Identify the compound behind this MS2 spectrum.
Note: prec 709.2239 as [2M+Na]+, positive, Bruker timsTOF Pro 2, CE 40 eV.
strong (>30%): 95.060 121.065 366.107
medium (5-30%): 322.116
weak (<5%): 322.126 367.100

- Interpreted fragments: 366.107 C17H17N3NaO5+; 121.065 C8H9O+; 95.060 C5H7N2+
- Determine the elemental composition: C17H17N3O5
- Total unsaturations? 11
- What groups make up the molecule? ester; methoxy; benzene ring; pyrazole
- Give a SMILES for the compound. COc1ccc(OC)c(-c2cc(C(=O)OCc3cnn(C)c3)no2)c1
